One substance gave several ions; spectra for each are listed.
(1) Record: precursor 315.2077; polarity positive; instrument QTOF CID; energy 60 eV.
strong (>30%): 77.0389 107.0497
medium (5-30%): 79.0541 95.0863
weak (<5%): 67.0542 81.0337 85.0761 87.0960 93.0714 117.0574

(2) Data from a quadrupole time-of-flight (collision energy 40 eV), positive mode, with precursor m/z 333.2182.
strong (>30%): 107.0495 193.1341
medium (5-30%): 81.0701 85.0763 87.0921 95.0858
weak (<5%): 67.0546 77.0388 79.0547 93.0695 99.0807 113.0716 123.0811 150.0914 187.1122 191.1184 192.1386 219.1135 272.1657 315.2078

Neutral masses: 332.2110 from 315.2077 as [M+H-H2O]+; 332.2109 from 333.2182 as [M+H]+.
Write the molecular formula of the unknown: C19H28N2O3. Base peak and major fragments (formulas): from the [M+H-H2O]+ precursor, 107.0497 C7H7O+; 95.0863 C7H11+; 79.0541 C6H7+; 77.0389 C6H5+; 67.0542 C5H7+. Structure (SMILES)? O=C(CC1(O)CCCCC1)N1CCN(Cc2cccc(O)c2)CC1.
